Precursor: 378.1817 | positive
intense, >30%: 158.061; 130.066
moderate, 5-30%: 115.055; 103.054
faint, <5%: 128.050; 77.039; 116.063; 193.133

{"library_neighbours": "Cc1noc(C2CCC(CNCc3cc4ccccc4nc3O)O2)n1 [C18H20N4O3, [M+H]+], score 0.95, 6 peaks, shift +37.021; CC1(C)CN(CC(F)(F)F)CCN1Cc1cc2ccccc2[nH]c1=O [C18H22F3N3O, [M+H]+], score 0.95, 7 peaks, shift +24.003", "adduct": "[M+H]+", "candidate_formulas": "C22H23N3O3 (+1.3 ppm), C11H25F2N5O7 (+5.9 ppm), C27H23NO (-9.4 ppm); 74 CHNOPSFCl formulas within 10 ppm", "formula": "C22H23N3O3", "fragments": "158.061 C10H8NO+; 130.066 C9H8N+; 128.050 C9H6N+; 115.055 C9H7+; 103.054 C8H7+", "smiles": "Cc1c(NC(=O)Cc2cc3ccccc3[nH]c2=O)cccc1N1CCOCC1", "instrument": "Bruker timsTOF Pro 2", "collision_energy": "60 eV", "ccs": "194.9"}
